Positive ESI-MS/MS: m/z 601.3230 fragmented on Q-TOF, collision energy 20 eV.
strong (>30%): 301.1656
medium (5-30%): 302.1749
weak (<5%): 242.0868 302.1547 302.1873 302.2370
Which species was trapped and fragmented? [2M+H]+. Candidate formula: C16H20N4O2. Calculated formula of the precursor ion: C32H41N8O4+.
